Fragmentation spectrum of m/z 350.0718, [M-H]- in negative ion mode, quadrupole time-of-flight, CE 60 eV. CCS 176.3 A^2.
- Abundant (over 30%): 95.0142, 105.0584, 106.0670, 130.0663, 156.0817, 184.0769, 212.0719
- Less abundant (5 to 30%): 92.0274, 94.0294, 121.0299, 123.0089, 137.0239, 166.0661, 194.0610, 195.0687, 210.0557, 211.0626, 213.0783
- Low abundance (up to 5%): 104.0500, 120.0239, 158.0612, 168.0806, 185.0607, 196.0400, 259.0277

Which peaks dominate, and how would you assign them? 106.0670 C7H8N-, 105.0584 C7H7N-, 92.0274 C6H4O-
m/z 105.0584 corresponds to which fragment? C7H7N-
What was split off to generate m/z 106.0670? C9H8O6S
What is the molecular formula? C16H17NO6S
Ring/double-bond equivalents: 9
What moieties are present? carboxylic acid; methoxy; aniline nitrogen; sulfonamide; benzene ring
Structure, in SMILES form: COc1ccc(OC)c(S(=O)(=O)Nc2ccc(C)cc2C(=O)O)c1
